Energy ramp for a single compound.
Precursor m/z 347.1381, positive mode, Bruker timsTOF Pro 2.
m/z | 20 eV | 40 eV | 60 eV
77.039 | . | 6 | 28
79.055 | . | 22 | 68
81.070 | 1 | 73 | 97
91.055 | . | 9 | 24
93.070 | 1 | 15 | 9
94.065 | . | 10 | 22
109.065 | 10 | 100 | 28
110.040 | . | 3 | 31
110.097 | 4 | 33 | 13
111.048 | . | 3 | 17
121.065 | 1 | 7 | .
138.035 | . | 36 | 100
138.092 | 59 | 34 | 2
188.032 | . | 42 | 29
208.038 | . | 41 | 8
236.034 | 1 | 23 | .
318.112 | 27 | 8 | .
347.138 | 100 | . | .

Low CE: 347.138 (C16H19F4N2O2+) most intense. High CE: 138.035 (C7H5FNO+) most intense.
- By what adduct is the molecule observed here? [M+H]+
- Write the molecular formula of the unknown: C16H18F4N2O2
- Elucidated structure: O=C(Nc1ccc(F)cc1OCC(F)(F)F)C1CC12CCNCC2
